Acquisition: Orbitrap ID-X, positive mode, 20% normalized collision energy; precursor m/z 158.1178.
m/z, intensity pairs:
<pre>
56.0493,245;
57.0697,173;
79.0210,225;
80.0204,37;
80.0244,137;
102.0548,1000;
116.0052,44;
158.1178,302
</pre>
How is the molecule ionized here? [M+H]+
So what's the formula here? C8H15NO2
Which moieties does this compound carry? carboxylic acid; tertiary amine
Identify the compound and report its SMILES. CC(C)(C)N1CCC1C(=O)O
